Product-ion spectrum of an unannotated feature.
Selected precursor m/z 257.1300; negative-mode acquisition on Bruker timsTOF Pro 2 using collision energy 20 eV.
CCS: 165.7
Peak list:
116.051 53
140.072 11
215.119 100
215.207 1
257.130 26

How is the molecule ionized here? [M-H]-. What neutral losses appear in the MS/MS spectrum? C2H2O (ketene) to 215.119. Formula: C15H18N2O2. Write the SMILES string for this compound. C(=O)(Nc1cccc(C#C)c1)C(NC(C)=O)C(C)C. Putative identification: 2-acetamido-N-(3-ethynylphenyl)-3-methylbutanamide.
